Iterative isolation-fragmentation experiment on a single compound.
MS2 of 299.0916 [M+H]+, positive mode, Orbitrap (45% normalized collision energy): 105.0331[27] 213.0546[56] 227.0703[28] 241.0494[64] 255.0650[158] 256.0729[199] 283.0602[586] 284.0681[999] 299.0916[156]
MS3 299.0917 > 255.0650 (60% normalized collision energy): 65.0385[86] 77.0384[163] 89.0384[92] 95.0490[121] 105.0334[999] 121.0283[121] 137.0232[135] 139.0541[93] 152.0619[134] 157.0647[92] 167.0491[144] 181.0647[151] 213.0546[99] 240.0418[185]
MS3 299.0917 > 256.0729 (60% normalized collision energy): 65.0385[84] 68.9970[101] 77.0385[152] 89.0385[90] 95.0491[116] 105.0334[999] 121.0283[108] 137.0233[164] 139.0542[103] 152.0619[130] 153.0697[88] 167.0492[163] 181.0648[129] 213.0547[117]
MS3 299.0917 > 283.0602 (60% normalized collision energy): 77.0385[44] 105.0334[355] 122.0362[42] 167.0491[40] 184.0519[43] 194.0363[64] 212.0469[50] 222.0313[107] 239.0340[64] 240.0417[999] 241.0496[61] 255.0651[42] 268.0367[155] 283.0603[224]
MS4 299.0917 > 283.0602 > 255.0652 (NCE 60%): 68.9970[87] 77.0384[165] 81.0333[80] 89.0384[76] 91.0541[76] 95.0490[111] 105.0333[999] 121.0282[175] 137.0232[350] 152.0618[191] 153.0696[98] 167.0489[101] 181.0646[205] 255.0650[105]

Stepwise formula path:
C17H15O5+ -(C2H4O)-> C15H11O4+
C17H15O5+ -(C2H3O)-> C15H12O4+
C17H15O5+ -(CH4)-> C16H11O5+ -(CO)-> C15H11O4+
{"formula": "C17H14O5", "class": "Flavonoids", "np_class": "Shikimates and Phenylpropanoids / Flavonoids / Flavonols", "smiles": "O(C)c1cc(O)c2c(=O)c(OC)c(-c3ccccc3)oc2c1", "name": "5-Hydroxy-3,7-dimethoxyflavone"}
